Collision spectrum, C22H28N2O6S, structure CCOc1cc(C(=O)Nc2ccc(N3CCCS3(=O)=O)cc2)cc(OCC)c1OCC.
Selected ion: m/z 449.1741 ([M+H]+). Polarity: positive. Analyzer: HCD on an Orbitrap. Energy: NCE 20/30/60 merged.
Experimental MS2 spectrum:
109.0279[100]
127.0385[66]
135.0437[43]
155.0698[72]
181.0492[42]
183.1014[100]
209.0806[66]
449.1746[93]
